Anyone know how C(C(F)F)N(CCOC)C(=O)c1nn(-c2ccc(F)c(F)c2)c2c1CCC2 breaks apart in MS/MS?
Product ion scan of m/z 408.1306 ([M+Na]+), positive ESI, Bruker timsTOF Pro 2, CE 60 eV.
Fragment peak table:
308.1016:20 247.0680:100[C13H9F2N2O+] 246.0860:6 246.0800:6[C11H11F2N3Na+] 219.0765:5 219.0695:11 202.0450:7 178.0446:5 153.0382:13 147.1180:5 131.0599:8
Collision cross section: 193.1
